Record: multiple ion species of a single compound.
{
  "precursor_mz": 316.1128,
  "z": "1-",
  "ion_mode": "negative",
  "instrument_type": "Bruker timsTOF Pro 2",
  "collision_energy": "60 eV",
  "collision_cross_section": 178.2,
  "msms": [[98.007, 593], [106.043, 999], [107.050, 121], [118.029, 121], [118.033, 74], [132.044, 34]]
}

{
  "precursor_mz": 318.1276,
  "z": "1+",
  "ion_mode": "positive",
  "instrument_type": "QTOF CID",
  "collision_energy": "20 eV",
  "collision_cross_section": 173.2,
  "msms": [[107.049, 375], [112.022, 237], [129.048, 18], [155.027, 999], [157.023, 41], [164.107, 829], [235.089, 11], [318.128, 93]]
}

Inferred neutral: 317.1201 from 316.1128 as [M-H]-, 317.1203 from 318.1276 as [M+H]+
1. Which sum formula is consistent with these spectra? C16H19N3O2S
2. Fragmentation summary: from the [M+H]+ precursor, 164.107 C10H14NO+; 155.027 C6H7N2OS+; 112.022 C5H6NS+; 107.049 C7H7O+
3. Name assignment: 1-cyclopropyl-1-[(3-hydroxyphenyl)methyl]-3-[(4-methyl-1,3-thiazol-2-yl)methyl]urea
4. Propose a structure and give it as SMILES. Cc1csc(CNC(=O)N(Cc2cccc(O)c2)C2CC2)n1
